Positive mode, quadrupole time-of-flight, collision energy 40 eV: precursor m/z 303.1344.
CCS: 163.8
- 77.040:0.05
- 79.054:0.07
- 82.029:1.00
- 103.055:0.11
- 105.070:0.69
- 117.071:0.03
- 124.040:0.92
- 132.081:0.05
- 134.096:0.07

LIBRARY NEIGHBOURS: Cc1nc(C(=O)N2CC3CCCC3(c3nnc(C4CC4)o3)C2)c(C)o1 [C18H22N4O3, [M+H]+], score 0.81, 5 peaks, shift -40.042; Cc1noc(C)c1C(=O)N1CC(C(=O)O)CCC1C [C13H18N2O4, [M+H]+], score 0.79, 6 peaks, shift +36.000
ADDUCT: [M+H]+
FORMULA: C16H18N2O4
FRAGMENTS: 134.096 C9H12N+; 132.081 C9H10N+; 124.040 C6H6NO2+; 105.070 C8H9+; 103.055 C8H7+; 82.029 C4H4NO+; 79.054 C6H7+; 77.040 C6H5+
RDBE: 9
NAME: 2-[1-(3,5-dimethyl-1,2-oxazol-4-yl)-N-(2-phenylethyl)formamido]acetic acid
SMILES: Cc1noc(C)c1C(=O)N(CCc1ccccc1)CC(=O)O
